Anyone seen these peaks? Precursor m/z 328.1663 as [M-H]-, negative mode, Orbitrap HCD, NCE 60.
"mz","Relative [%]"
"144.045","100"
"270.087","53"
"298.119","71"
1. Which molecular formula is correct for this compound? C18H23N3O3
2. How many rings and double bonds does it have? 9
3. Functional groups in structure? methoxy; aniline nitrogen; benzene ring; pyrimidine
4. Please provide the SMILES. COc1cc(Nc2cc(C3CCC3)nc(C)n2)cc(OC)c1OC
